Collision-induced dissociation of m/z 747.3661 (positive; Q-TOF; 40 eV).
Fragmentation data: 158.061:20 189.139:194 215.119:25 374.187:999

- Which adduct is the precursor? [2M+H]+
- From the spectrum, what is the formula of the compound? C23H23N3O2
- Proposed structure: O=C(Cc1cc2ccccc2c(=O)[nH]1)N1CC2CCCCN2c2ccccc21
- Compound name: 3-(2-{5H,6H,6aH,7H,8H,9H,10H-pyrido[1,2-a]quinoxalin-5-yl}-2-oxoethyl)-1,2-dihydroisoquinolin-1-one
